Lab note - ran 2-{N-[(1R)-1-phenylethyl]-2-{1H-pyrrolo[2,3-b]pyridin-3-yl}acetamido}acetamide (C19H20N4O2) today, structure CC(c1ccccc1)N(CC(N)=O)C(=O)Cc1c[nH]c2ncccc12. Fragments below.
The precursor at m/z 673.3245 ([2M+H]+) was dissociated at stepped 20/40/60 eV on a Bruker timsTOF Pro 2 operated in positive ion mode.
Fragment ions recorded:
m/z:131.0618 i:6 annotation:C8H7N2+, m/z:159.0565 i:4 annotation:C9H7N2O+, m/z:188.0832 i:5 annotation:C10H10N3O+, m/z:216.0759 i:4 annotation:C11H10N3O2+, m/z:233.1044 i:14 annotation:C11H13N4O2+, m/z:337.1660 i:100 annotation:C19H21N4O2+
